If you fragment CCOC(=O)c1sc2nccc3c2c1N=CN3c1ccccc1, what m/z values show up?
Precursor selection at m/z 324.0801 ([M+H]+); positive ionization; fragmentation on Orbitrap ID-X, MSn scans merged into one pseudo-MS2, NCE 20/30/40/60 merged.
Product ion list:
<m_z>222.0245 249.0353 250.0431 252.0588 268.0538 278.0382 296.0490 324.0805</m_z>
<y>19 22 52 61 23 100 88 38</y>
